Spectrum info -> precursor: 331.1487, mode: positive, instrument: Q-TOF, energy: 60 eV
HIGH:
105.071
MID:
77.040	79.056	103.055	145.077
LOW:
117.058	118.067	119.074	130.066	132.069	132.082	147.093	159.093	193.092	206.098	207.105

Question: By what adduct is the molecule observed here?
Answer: [M+H]+
Question: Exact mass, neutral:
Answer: 330.1402
Question: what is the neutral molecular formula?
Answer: C18H22N2O2S
Question: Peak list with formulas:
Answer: 145.077 C9H9N2+; 105.071 C8H9+; 103.055 C8H7+; 79.056 C6H7+; 77.040 C6H5+
Question: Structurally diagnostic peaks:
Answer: 77.040 = phenyl
Question: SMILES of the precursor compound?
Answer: c12cccc(NCc3cccc(C)c3)c1CCN(S(C)(=O)=O)C2
